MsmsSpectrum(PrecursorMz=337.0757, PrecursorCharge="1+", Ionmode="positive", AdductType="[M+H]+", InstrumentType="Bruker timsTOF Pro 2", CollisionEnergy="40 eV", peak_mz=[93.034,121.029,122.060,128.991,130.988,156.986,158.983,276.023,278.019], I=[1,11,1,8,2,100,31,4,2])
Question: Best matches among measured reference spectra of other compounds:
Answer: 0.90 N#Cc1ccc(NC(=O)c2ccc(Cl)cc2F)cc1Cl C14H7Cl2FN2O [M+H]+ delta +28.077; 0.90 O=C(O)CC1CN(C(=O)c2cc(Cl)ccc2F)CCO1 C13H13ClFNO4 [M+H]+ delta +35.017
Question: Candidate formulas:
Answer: C16H14ClFN2O3 (+2.2 ppm), C15H17N2O3PS (-3.9 ppm), C12H10F2N8S (-9.8 ppm); 110 CHNOPSFCl formulas within 10 ppm
Question: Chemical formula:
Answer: C16H14ClFN2O3
Question: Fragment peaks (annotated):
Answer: 276.023 C14H8ClFNO2+; 156.986 C7H3ClFO+; 128.991 C6H3ClF+
Question: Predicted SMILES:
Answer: CON(C)C(=O)c1ccc(NC(=O)c2cc(Cl)ccc2F)cc1
Question: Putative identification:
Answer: 5-chloro-2-fluoro-N-{4-[methoxy(methyl)carbamoyl]phenyl}benzamide
